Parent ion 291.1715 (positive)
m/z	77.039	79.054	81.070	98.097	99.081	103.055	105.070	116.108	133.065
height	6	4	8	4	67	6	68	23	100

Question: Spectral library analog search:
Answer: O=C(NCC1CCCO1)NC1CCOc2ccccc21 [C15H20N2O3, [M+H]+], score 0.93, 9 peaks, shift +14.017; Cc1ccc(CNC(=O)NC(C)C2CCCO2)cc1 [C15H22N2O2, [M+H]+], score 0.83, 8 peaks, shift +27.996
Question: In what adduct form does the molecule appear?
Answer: [M+H]+
Question: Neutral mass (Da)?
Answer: 290.1630
Question: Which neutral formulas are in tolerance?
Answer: C9H22N8OS (+1.7 ppm), C16H22N2O3 (+4.1 ppm), C14H24F2N2S (+4.8 ppm), C13H26N2O3S (-7.5 ppm), C11H22F4N2O2 (+8.6 ppm); 16 CHNOPSFCl formulas within 10 ppm
Question: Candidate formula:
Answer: C16H22N2O3
Question: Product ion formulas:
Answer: 133.065 C9H9O+, 116.108 C6H14NO+, 105.070 C8H9+, 99.081 C6H11O+, 81.070 C6H9+
Question: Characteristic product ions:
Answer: 77.039 = phenyl
Question: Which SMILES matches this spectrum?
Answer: CC(NC(=O)NC1CCOc2ccccc21)C1CCCO1
Question: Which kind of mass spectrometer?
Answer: Bruker timsTOF Pro 2
Question: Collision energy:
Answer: 40 eV
Question: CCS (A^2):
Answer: 163.1
